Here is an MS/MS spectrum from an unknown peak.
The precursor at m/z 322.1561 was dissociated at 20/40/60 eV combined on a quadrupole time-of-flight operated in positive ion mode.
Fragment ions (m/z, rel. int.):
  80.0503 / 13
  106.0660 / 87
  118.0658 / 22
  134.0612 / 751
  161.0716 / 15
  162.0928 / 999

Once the [M+H]+ adduct is accounted for, M = 322.1561 - 1.0073 = 321.1488 Da.
My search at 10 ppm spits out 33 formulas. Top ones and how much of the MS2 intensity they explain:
C16H20FN3O3 -0.1 ppm, 99%
C10H21FN7O2P +3.1 ppm, 100%
C19H19N3O2 +3.4 ppm, 99%
Candidate C19H19N3O2 preferred (+3.4 ppm, RDBE 12); candidates such as C10H21FN7O2P achieve the same coverage only with more heteroatom kinds.
Diagnostic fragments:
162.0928 C10H12NO+, loss of C9H8N2O
134.0612 C8H8NO+, loss of C11H12N2O
106.0660 C7H8N+, loss of C12H12N2O2
Interpreted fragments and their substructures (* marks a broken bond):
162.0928 *C1CCCOC1c1ccncc1
134.0612 *CCOC(*)c1ccncc1
What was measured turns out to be O=C(NC1CCCOC1c1ccncc1)c1ccc2cc[nH]c2c1, i.e. C19H19N3O2.
Spatial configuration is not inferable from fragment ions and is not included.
